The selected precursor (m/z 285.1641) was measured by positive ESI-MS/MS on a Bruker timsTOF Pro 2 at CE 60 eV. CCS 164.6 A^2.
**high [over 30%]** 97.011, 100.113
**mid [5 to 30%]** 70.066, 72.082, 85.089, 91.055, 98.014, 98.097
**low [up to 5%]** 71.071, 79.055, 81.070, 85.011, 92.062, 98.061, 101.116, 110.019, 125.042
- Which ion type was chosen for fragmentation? [M+H]+
- Which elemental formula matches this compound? C14H24N2O2S
- Proposed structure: CCN(CC(C)(C)O)C(=O)NC(C)Cc1ccsc1
